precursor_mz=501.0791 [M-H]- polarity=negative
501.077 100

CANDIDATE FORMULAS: C24H12F6N4O2 (-0.1 ppm), C13H21Cl2F5N8OS (+1.5 ppm), C24H21ClF5O2P (-4.8 ppm); 282 CHNOPSFCl formulas within 5 ppm
FORMULA: C24H12F6N4O2
INSTRUMENT: Orbitrap ID-X
COLLISION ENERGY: NCE 20
